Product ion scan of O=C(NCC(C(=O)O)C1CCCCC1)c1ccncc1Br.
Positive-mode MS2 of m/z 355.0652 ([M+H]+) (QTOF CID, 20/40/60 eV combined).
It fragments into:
78.034 / 25 [C5H4N+] | 79.042 / 37 [C5H5N+] | 156.953 / 374 [C5H4BrN+] | 183.940 / 20 [C6H3BrNO+] |
184.947 / 98 [C6H4BrNO+] | 184.971 / 31 [C6H6BrN2+] | 212.967 / 549 [C7H6BrN2O+] | 355.066 / 999 [C15H20BrN2O3+]
Ion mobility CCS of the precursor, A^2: 180.6
